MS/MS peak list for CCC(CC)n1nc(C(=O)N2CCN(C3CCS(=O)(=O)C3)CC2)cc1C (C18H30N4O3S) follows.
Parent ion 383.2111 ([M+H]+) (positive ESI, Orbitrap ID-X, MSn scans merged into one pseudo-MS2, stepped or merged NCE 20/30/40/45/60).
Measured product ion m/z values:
> 30 %: m/z 109.040 [C5H5N2O+]; 197.128; 127.050
5–30 %: m/z 54.034 [C3H4N+]; 179.118 [C10H15N2O+]; 53.039 [C4H5+]; 383.211 [C18H31N4O3S+]; 43.054 [C3H7+]
≤ 5 %: m/z 41.039 [C3H5+]; 71.085 [C5H11+]; 53.002 [C3HO+]; 178.097 [C9H12N3O+]; 313.133 [C13H21N4O3S+]
